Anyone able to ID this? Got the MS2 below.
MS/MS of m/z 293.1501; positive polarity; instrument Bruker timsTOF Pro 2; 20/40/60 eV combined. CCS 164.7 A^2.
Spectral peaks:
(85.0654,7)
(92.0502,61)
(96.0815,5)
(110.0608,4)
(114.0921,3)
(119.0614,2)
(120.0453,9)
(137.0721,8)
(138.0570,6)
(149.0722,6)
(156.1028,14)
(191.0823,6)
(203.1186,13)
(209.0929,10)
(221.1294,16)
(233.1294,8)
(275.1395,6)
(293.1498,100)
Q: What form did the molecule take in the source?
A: [M+H]+
Q: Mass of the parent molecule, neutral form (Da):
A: 292.1423
Q: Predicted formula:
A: C15H20N2O4
Q: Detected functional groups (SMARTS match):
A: carboxylic acid, amide, pyridine
Q: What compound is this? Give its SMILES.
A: Cc1cccc(C(=O)N(CCC(=O)O)CC2CCCO2)n1
